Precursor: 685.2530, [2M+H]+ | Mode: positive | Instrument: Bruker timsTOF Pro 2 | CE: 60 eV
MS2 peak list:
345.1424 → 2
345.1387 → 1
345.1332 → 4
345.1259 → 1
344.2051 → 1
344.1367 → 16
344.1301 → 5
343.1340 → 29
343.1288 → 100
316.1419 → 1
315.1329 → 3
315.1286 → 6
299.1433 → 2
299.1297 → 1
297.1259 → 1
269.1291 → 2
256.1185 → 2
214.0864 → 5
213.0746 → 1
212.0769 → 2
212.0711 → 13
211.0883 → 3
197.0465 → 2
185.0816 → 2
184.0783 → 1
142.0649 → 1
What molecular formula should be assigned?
C18H18N2O5
Main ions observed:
343.1288 C18H19N2O5+, 214.0864 C13H12NO2+, 212.0711 C13H10NO2+
What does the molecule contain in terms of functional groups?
carboxylic acid; amide; methoxy; benzene ring; pyridine; morpholine
Suggested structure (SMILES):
COc1ccc(-c2cncc(C(=O)N3CCOC(C(=O)O)C3)c2)cc1
